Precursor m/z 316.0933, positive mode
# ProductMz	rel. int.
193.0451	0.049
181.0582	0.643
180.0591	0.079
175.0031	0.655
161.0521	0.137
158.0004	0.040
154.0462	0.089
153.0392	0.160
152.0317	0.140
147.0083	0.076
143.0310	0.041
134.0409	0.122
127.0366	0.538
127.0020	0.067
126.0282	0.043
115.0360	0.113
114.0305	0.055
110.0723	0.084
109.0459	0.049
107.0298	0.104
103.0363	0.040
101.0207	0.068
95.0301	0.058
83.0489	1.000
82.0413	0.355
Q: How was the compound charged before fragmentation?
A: [M+H]+
Q: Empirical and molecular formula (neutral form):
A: C13H15F2N3O2S
Q: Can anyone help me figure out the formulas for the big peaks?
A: 175.0031 C7H5F2OS+; 147.0083 C6H5F2S+; 127.0366 C7H5F2+; 115.0360 C6H5F2+
Q: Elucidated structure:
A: n1c(NS(=O)(=O)c2cc(F)c(C)cc2F)ccn1C(C)C
Q: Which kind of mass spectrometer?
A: Bruker timsTOF Pro 2
Q: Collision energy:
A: 60 eV
Q: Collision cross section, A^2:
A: 166.7
